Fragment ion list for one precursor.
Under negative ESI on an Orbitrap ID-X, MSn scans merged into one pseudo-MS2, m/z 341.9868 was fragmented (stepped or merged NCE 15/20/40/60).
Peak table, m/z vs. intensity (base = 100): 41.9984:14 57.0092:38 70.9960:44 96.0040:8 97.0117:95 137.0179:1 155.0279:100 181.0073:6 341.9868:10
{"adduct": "[M-H]-", "diagnostic_ions": "41.9984 = cyanate", "formula": "C13H11Cl2N3O2S", "rdbe": "9", "smiles": "Cc1ccsc1C(=O)NNC(=O)Nc1ccc(Cl)c(Cl)c1"}
